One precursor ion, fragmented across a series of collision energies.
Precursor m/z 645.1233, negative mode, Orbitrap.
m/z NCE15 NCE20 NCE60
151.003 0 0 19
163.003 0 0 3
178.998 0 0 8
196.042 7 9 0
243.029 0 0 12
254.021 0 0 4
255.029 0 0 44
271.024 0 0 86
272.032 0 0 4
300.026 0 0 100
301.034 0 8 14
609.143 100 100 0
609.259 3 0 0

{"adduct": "[M+Cl]-", "formula": "C27H30O16", "class": "Phenylpropanoids and polyketides > Flavonoids > Flavonoid glycosides", "name": "RUTIN", "smiles": "Oc1cc(O)c2c(=O)c(OC3OC(COC4OC(C)C(O)C(O)C4O)C(O)C(O)C3O)c(-c3ccc(O)c(O)c3)oc2c1", "reported_from": "Hypericum perforatum, Styphnolobium japonicum, Vitis vinifera, Ginkgo biloba and others"}
